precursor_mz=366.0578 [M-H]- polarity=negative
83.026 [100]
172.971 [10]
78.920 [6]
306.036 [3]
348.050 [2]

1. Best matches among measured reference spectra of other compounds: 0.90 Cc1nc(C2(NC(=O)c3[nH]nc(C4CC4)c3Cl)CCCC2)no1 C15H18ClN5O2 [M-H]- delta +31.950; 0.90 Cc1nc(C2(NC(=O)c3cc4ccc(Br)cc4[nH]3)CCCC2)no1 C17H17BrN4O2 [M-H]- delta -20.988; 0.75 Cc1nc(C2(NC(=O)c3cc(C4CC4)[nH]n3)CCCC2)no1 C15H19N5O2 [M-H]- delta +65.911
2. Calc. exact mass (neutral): 367.0644
3. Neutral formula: C14H18BrN5O2
4. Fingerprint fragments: 78.920 = bromide
5. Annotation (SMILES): CCc1n[nH]c(C(=O)NC(C)(c2noc(C)n2)C2CC2)c1Br
6. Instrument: Bruker timsTOF Pro 2
7. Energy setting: 40 eV
8. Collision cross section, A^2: 183.7
